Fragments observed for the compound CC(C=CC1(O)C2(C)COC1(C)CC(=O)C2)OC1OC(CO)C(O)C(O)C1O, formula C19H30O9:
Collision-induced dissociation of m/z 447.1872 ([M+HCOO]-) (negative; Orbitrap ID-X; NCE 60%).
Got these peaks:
44.9978 / 100.0
57.0343 / 3.6
59.0135 / 44.6
71.0135 / 21.5
73.0292 / 4.2
85.0292 / 9.4
89.0241 / 8.4
101.0242 / 5.8
113.0241 / 4.6
121.0656 / 2.6
124.0529 / 5.1
139.0762 / 30.6
168.0789 / 8.6
179.1072 / 2.6
191.1074 / 15.3
221.1178 / 3.4
